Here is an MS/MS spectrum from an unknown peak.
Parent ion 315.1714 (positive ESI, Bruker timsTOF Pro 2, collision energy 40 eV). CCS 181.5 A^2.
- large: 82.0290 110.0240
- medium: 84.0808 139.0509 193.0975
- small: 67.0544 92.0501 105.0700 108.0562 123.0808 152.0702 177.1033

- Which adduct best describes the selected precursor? [M+H]+
- Give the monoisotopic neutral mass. 314.1630
- Can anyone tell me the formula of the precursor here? C18H23N2O3+
- What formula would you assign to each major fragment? 139.0509 C6H7N2O2+, 110.0240 C5H4NO2+, 82.0290 C4H4NO+
- The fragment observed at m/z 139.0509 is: C6H7N2O2+
- What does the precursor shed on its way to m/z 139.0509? C12H16O
- Can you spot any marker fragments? 84.0808 = tetrahydropyridinium (piperidine type)
- Deduce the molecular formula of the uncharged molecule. C18H22N2O3
- From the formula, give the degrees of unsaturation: 9
- What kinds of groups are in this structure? amide; benzene ring; piperidine
- Resolved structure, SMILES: Cc1ccc(C)c(OC2CCN(C(=O)c3cc(C)no3)CC2)c1
